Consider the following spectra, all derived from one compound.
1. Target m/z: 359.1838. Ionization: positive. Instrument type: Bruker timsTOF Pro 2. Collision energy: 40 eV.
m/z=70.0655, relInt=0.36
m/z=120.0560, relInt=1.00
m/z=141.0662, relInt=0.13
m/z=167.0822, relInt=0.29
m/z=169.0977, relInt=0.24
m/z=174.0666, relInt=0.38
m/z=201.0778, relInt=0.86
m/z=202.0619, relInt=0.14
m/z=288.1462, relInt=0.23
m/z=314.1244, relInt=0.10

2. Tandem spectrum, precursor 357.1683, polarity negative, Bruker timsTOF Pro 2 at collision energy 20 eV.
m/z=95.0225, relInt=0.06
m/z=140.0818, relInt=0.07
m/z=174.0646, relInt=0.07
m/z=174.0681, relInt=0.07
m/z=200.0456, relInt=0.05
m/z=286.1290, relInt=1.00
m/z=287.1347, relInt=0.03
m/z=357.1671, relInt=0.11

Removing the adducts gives 358.1765 from 359.1838 as [M+H]+; 358.1756 from 357.1683 as [M-H]-.
Identify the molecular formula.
C17H22N6O3
MS2 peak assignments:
from the [M-H]- precursor, 286.1290 C14H16N5O2-, 200.0456 C10H6N3O2-, 174.0681 C9H8N3O-, 140.0818 C6H10N3O-
Give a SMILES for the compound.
CCNC(=O)N1CCC(NC(=O)CCc2nc(-c3ccccn3)no2)C1
